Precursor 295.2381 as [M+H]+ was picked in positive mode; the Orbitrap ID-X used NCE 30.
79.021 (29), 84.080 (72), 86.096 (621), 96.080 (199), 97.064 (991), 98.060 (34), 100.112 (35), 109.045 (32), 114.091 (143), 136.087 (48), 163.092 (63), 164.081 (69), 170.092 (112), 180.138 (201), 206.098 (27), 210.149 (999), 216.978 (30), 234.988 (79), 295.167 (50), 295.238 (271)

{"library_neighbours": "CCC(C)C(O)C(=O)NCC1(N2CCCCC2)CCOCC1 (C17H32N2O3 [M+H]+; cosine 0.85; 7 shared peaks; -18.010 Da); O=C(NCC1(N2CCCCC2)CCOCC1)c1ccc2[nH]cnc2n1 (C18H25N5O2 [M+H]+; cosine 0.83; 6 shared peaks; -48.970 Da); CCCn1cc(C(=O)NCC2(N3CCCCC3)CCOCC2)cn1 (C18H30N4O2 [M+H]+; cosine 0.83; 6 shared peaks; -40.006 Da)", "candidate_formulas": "C17H30N2O2 (+0.3 ppm), C12H31ClN6 (+3.2 ppm), C14H31FN2O3 (-3.6 ppm); 4 CHNOPSFCl formulas within 5 ppm", "formula": "C17H30N2O2", "fragments": "210.149 C12H20NO2+, 97.064 C6H9O+, 86.096 C5H12N+", "neutral_losses": "C5H11N (piperidine) to 210.149", "diagnostic_ions": "84.080 = tetrahydropyridinium (piperidine type)", "smiles": "CC1(C)CC1C(=O)NCC1(N2CCCCC2)CCOCC1"}
